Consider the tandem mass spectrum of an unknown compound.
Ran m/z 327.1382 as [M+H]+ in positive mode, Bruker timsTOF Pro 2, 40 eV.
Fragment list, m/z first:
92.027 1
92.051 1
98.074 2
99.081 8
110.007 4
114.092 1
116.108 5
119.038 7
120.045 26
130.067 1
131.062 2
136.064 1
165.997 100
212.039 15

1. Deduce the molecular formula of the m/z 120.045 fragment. C7H6NO+
2. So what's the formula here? C15H22N2O4S
3. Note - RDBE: 6
4. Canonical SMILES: CCS(=O)(=O)Nc1ccccc1C(=O)NC(C)C1CCCO1
